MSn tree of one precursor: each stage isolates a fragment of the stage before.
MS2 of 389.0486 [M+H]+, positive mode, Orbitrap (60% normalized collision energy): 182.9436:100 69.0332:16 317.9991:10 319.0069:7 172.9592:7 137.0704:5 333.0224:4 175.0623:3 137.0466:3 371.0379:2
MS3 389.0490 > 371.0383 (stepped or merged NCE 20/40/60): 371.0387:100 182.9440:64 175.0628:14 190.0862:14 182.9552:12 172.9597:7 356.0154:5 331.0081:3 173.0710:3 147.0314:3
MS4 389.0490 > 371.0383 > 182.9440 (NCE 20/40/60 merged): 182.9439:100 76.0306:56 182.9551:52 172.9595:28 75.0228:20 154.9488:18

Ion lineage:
C18H18BrN2O3+ -(H2O)-> C18H16BrN2O2+ -(C11H12N2O)-> C7H4BrO+
Empirical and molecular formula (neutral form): C18H17BrN2O3. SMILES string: COc1cc(NC(=O)c2cccc(Br)c2)ccc1N1CCCC1=O.
